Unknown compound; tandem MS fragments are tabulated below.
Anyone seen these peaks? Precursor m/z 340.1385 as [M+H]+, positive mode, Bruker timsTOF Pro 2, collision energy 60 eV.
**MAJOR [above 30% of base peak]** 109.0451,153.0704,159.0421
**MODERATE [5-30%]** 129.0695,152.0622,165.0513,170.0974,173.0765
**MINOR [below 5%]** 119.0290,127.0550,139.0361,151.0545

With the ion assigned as [M+H]+, the free molecule has mass 340.1385 - 1.0073 = 339.1312.
With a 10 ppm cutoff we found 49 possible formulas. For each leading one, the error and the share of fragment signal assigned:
C15H16F3N5O +1.6 ppm, 100%
C11H23FN5O2PS +5.3 ppm, 96%
C10H19F2N7O2S +6.9 ppm, 96%
Chosen: C15H16F3N5O. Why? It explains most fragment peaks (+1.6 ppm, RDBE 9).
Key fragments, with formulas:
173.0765 C12H10F+, loss of C3H7F2N5O
165.0513 C10H7F2+, loss of C5H10FN5O
159.0421 C8H6F3+, loss of C7H11N5O
129.0695 C10H9+, loss of C5H8F3N5O
109.0451 C7H6F+, loss of C8H11F2N5O
Rough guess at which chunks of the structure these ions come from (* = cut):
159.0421 *C(*)c1ccccc1C(F)(F)F
Taken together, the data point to 2-(1H-1,2,3,4-tetrazol-1-yl)-N-{2-[2-(trifluoromethyl)phenyl]cyclopentyl}acetamide (C15H16F3N5O; O=C(Cn1cnnn1)NC1CCCC1c1ccccc1C(F)(F)F).
